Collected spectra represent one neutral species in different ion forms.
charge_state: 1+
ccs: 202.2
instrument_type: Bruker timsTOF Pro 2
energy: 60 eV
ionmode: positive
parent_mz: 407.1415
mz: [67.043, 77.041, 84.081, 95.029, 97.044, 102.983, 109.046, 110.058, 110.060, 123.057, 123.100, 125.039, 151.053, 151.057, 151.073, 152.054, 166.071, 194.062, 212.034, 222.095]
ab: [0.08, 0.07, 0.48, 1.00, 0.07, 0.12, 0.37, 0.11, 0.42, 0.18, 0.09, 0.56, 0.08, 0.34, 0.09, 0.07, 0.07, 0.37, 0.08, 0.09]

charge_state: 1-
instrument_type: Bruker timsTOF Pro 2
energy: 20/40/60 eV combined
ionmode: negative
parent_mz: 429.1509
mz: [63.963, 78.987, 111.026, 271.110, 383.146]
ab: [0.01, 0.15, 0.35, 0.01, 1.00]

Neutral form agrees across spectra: 384.1523 from 407.1415 as [M+Na]+; 384.1527 from 429.1509 as [M+HCOO]-.
Formula: C18H25FN2O4S
Fragment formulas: from the [M+HCOO]- precursor, 383.146 C18H24FN2O4S-; 111.026 C6H4FO-; 78.987 CH3O2S-
Compound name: 4-(4-fluorophenoxy)-N-{[1-(methanesulfonylmethyl)cyclopropyl]methyl}piperidine-1-carboxamide
What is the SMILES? Fc1ccc(OC2CCN(C(=O)NCC3(CS(C)(=O)=O)CC3)CC2)cc1
